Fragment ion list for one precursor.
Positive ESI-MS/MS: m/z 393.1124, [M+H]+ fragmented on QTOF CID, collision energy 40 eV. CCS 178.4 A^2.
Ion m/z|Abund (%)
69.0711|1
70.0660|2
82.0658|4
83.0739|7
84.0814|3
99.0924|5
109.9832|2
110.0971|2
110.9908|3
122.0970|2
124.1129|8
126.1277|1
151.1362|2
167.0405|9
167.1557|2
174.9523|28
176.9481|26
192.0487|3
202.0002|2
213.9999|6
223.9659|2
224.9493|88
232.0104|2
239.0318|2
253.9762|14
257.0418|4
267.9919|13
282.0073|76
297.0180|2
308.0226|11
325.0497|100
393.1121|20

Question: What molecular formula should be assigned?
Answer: C16H22F2N2O3S2
Question: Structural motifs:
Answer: amide; tertiary amine; thiophene
Question: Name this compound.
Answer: 1-cyclopentyl-4-(3-difluoromethanesulfonylthiophene-2-carbonyl)-1,4-diazepane
Question: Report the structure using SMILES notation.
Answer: O=C(c1sccc1S(=O)(=O)C(F)F)N1CCCN(C2CCCC2)CC1
